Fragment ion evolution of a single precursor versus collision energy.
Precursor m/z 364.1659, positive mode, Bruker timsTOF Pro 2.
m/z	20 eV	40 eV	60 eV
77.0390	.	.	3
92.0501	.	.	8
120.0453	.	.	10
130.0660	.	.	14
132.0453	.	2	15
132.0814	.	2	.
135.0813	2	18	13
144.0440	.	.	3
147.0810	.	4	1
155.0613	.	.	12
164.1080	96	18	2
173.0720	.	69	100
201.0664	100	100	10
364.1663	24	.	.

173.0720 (C10H9N2O+) becomes the base peak at high energy, while 201.0664 (C11H9N2O2+) holds that role at low energy.
1. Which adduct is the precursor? [M+H]+
2. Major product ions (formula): 201.0664 C11H9N2O2+, 173.0720 C10H9N2O+, 164.1080 C10H14NO+, 155.0613 C10H7N2+, 135.0813 C9H11O+, 132.0453 C8H6NO+, 130.0660 C9H8N+
3. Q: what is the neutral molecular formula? C21H21N3O3
4. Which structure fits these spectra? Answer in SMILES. COc1ccc2c(c1)CN(C(=O)CCc1nc3ccccc3c(=O)[nH]1)CC2
